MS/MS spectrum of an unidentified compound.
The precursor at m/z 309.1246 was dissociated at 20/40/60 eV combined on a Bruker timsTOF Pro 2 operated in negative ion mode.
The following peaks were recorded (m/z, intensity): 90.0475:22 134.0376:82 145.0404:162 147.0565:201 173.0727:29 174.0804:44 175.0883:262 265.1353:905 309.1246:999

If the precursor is [M-H]-, then M = 309.1246 + 1.0073 = 310.1319 Da.
Only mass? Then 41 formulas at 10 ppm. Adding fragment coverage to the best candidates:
C18H18N2O3 +0.4 ppm, 100%
C14H22F3O2P +3.0 ppm, 98%
C15H19FN2O4 -3.3 ppm, 100%
C12H19N6O2P +3.8 ppm, 100%
Rather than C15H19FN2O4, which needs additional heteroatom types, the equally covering C18H18N2O3 is selected (+0.4 ppm, RDBE 11).
Diagnostic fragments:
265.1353 C17H17N2O-, loss of carbon dioxide (CO2)
175.0883 C10H11N2O-, loss of C8H6O2
174.0804 C10H10N2O-, loss of C8H7O2
147.0565 C8H7N2O-, loss of C10H10O2
145.0404 C8H5N2O-, loss of C10H12O2
134.0376 C8H6O2-, loss of C10H11N2O
Substructure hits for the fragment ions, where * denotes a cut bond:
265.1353 *c1ccc(CN2CCN3CCOc4cccc2c43)cc1
175.0883 *N1CCN2CCOc3cccc1c32
174.0804 *N1CCN2CCOc3cccc1c32
134.0376 *Cc1ccc(C(=O)O)cc1
The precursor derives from 4-({4-oxa-1,10-diazatricyclo[7.3.1.0,5,13]trideca-5,7,9(13)-trien-10-yl}methyl)benzoic acid (C18H18N2O3), SMILES O=C(O)c1ccc(CN2CCN3CCOc4cccc2c43)cc1.
